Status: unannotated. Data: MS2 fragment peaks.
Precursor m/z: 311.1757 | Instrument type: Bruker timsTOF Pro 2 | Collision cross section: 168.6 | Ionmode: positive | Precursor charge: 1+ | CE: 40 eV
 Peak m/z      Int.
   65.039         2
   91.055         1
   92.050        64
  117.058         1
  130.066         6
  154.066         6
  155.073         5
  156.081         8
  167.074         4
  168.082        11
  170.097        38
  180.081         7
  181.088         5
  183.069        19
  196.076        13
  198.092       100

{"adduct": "[M+H]+", "formula": "C19H22N2O2", "smiles": "C(O)C1C2CN(Cc3ccccc3OCc3ccccn3)CC12"}
